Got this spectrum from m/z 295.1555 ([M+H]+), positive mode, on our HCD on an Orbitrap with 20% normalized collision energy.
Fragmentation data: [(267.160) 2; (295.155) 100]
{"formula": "C17H18N4O", "smiles": "Cc1cccc(N(C)C(=O)c2cc(C)nc3n[nH]c(C)c23)c1"}
